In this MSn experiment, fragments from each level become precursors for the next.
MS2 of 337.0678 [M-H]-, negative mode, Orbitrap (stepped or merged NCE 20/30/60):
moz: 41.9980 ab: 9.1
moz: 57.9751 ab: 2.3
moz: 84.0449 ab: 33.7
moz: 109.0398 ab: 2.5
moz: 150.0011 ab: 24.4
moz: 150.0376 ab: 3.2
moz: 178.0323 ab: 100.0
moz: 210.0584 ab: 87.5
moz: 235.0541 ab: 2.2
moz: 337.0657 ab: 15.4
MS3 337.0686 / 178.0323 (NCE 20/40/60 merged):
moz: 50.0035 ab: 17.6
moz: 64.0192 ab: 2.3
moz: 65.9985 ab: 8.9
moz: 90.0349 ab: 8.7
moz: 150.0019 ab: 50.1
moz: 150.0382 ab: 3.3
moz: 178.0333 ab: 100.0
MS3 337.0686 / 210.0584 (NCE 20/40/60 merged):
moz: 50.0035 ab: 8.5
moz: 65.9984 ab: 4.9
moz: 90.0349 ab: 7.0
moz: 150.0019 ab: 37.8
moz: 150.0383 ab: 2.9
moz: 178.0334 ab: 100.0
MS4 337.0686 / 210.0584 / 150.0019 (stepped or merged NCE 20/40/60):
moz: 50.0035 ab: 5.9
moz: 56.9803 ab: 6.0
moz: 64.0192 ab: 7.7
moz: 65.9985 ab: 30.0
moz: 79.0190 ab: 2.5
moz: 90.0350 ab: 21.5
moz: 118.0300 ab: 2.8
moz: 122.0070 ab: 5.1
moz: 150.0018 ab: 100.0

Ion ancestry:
C15H17N2O3S2-, minus C6H9NO2S gives C9H8NOS-
C15H17N2O3S2-, minus C5H5NOS gives C10H12NO2S-, minus C3H8O gives C7H4NOS-
FORMULA	C15H18N2O3S2
SMILES	COC(=O)c1c(NC(=S)NC(=O)C2CC2)sc2c1CCCC2
